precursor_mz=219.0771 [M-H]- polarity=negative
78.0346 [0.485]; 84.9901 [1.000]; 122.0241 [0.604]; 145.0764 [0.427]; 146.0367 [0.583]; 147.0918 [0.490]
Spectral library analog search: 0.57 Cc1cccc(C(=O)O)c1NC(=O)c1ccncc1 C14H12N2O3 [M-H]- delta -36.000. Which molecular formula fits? C11H12N2O3. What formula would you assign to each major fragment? 147.0918 C9H11N2-, 122.0241 C6H4NO2-, 78.0346 C5H4N-. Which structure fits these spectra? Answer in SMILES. O=C(O)c1cccc(C(=O)N2CCCC2)n1. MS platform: Orbitrap ID-X. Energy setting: NCE 30%.
